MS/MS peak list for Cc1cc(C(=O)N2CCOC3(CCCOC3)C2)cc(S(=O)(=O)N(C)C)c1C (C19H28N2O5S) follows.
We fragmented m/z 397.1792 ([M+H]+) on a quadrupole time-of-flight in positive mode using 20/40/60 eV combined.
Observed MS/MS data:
dominant | 97.065 [C6H9O+]	240.069 [C11H14NO3S+]	397.180 [C19H29N2O5S+]
intermediate | 103.055 [C8H7+]	131.049 [C9H7O+]	133.065 [C9H9O+]	149.006 [C8H5OS+]	166.009 [C8H6O2S+]	167.016 [C8H7O2S+]	195.011 [C9H7O3S+]	197.027 [C9H9O3S+]	313.122 [C14H21N2O4S+]
Ion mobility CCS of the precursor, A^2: 192.7
